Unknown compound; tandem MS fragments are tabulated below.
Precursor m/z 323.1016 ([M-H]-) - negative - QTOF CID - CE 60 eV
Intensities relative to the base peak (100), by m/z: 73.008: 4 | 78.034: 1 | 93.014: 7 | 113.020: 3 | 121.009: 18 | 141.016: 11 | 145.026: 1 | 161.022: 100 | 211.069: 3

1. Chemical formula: C16H15F3N2O2
2. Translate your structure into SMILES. CC(Oc1ccccc1C(F)(F)F)C(=O)NCc1cccnc1
